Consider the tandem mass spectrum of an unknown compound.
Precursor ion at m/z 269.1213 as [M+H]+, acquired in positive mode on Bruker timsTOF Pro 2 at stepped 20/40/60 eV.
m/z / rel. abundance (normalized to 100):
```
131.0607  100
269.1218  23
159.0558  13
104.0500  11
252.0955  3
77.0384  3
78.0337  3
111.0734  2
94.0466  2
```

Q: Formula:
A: C12H14F2N4O
Q: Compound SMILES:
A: NCC(F)(F)CNC(=O)Cc1c[nH]c2ncccc12
